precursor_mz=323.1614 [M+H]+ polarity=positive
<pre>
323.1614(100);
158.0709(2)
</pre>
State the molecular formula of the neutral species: C17H18N6O. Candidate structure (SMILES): n1[nH]c(=O)[nH]c1C1C(C2CC2)CCN1c1ncnc2ccccc12. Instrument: Orbitrap ID-X. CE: NCE 20.
